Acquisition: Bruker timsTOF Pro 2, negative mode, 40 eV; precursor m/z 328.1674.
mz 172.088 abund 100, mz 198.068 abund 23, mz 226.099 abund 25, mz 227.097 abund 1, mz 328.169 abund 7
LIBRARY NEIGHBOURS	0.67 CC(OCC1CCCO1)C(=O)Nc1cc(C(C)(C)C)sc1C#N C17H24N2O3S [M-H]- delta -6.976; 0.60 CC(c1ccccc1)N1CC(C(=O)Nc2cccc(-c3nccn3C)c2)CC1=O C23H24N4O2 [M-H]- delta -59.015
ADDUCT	[M-H]-
FORMULA	C18H23N3O3
FRAGMENTS	226.099 C13H12N3O-; 198.068 C11H8N3O-; 172.088 C10H10N3-
RDBE	9
NAME	N-[3-(2-methylphenyl)-1H-pyrazol-5-yl]-2-[(oxolan-2-yl)methoxy]propanamide
SMILES	Cc1ccccc1-c1cc(NC(=O)C(C)OCC2CCCO2)[nH]n1
